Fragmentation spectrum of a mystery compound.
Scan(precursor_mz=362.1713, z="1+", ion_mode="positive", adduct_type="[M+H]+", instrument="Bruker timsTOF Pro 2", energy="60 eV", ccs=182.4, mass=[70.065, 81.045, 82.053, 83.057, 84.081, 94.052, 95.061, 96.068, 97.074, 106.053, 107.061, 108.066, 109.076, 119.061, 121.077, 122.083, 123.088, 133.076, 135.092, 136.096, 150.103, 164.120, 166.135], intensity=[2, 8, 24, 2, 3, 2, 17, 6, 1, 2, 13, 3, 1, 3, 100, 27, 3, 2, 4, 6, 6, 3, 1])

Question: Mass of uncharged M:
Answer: 361.1636
Question: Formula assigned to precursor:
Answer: C16H26F2N3O2S+
Question: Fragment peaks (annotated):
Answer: 121.077 C7H9N2+; 107.061 C6H7N2+; 95.061 C5H7N2+; 82.053 C4H6N2+; 81.045 C4H5N2+
Question: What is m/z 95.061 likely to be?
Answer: C5H7N2+
Question: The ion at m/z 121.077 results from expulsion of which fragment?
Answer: C9H17F2NO2S
Question: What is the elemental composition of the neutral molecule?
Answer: C16H25F2N3O2S
Question: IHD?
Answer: 5
Question: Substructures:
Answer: sulfonamide, imidazole
Question: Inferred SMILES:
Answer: C1CCC(F)(F)C(CS(=O)(=O)N(C)CC2CCc3nccn3C2)C1
